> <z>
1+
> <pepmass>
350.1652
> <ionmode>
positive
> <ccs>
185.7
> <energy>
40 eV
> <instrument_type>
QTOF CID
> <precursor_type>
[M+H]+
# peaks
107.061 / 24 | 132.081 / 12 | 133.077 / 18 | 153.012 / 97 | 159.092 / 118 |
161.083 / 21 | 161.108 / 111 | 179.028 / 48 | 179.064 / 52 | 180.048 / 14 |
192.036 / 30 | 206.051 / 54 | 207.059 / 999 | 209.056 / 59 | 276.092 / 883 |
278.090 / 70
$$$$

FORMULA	C16H23N5O2S
SMILES	CC(C)(C)S(=O)(=O)c1ccc(N2CCC(n3cncn3)CC2)cn1
